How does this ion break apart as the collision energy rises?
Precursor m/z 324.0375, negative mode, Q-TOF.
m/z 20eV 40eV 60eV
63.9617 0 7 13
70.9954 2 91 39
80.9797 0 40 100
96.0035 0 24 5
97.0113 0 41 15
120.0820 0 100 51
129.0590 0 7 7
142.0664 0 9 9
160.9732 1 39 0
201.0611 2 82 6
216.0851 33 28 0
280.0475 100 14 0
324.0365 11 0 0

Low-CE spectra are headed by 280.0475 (C13H14NO2S2-); high-CE spectra are headed by 80.9797 (C4HS-).
1. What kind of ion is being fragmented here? [M-H]-
2. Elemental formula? C14H15NO4S2
3. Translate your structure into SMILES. CCc1ccccc1NS(=O)(=O)c1cc(C)c(C(=O)O)s1
